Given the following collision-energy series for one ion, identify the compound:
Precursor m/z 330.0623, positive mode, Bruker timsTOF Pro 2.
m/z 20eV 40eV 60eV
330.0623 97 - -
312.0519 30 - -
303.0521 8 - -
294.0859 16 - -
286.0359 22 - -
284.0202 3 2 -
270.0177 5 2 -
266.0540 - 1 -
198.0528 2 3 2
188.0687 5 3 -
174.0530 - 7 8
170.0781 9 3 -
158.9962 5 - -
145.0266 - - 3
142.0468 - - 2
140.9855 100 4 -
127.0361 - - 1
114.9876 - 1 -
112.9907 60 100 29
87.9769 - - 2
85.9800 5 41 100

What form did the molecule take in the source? [M+H]+. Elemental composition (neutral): C14H11ClF3N3O. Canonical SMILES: CCN(C(=O)c1ncncc1Cl)c1ccc(C(F)(F)F)cc1. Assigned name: 5-chloro-N-ethyl-N-[4-(trifluoromethyl)phenyl]pyrimidine-4-carboxamide.
